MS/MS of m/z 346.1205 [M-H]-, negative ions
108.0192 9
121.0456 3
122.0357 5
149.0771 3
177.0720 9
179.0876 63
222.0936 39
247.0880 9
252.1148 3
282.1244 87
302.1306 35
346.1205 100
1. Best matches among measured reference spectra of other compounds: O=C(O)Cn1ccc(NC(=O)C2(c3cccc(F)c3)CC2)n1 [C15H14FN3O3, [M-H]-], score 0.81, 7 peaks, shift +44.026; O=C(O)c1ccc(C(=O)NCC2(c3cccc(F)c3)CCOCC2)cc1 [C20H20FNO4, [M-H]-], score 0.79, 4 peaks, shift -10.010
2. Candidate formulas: C17H18FN3O4 (-1.0 ppm), C18H22NO4P (-2.5 ppm), C8H17F4N9S (+4.0 ppm); 76 CHNOPSFCl formulas within 10 ppm
3. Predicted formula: C17H18FN3O4
4. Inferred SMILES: O=C(O)Cn1ccc(NC(=O)C2(c3cccc(F)c3)CCOCC2)n1
5. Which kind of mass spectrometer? Bruker timsTOF Pro 2
6. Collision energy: 20/40/60 eV combined
7. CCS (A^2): 198.3
